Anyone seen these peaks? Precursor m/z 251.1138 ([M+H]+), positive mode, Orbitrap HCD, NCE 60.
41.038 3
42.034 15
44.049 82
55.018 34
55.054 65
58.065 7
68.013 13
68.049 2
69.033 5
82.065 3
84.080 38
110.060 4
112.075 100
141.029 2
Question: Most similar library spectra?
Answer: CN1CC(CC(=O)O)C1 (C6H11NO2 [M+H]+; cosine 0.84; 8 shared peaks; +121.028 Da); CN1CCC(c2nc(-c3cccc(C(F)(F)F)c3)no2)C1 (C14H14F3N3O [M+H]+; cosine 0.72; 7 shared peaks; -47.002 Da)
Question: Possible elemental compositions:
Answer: C11H14N4O3 (-0.3 ppm), C11H22O2S2 (+1.6 ppm), C6H15ClN8O (+3.2 ppm); 6 CHNOPSFCl formulas within 5 ppm
Question: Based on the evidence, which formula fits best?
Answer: C11H14N4O3
Question: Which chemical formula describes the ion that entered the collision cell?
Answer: C11H15N4O3+
Question: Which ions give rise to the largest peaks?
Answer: 112.075 C6H10NO+, 84.080 C5H10N+, 55.054 C4H7+, 55.018 C3H3O+, 44.049 C2H6N+
Question: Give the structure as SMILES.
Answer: CN1CCC(CNC(=O)c2cc(=O)[nH]cn2)C1=O
